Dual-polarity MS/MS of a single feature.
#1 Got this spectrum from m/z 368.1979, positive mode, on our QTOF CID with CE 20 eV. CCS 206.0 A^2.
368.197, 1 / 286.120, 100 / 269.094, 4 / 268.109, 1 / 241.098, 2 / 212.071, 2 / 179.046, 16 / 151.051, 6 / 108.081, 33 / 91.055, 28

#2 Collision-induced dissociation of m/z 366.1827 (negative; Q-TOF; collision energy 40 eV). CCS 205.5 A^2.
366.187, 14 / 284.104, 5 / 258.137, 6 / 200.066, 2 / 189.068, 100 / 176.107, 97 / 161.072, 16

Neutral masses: 367.1906 from 368.1979 as [M+H]+; 367.1900 from 366.1827 as [M-H]-.
FORMULA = C21H25N3O3
FRAGMENTS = from the [M+H]+ precursor, 286.120 C15H16N3O3+; 179.046 C8H7N2O3+; 151.051 C7H7N2O2+; 108.081 C7H10N+; 91.055 C7H7+
SMILES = O=C(CNC(=O)c1ccnc(OC2CCCCC2)c1)NCc1ccccc1
